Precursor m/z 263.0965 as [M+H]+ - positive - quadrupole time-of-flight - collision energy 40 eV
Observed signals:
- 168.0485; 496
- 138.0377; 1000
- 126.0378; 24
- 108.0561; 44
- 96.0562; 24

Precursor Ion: C12H15N4OS+
Fragments: 168.0485 C8H10NOS+; 138.0377 C7H8NS+; 108.0561 C5H6N3+
Formula: C12H14N4OS
Smiles: c1cnc(NCCc2nc3c(s2)COCC3)cn1
Name: N-(2-{4H,6H,7H-pyrano[4,3-d][1,3]thiazol-2-yl}ethyl)pyrazin-2-amine
